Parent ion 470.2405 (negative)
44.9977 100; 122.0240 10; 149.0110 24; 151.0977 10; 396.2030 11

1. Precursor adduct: [M+HCOO]-
2. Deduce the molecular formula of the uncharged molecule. C23H31N5O3
3. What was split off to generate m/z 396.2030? C3H6O2
4. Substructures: amide, benzene ring, piperidine, pyrimidine
5. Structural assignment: CCCNc1cc(N2CCC(CCC(=O)Nc3ccc4c(c3)OCCO4)CC2)ncn1
6. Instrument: Orbitrap ID-X
7. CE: 60% (normalized)
